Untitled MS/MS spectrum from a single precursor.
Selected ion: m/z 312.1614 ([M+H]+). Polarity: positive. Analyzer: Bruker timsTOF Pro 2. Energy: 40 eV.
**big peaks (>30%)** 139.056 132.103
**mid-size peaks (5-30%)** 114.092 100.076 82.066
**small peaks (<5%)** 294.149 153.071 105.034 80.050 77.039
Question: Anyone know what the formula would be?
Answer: C16H22FNO4
Question: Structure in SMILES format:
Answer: COc1ccc(CCC(=O)N2CC(OC)CC2CO)cc1F
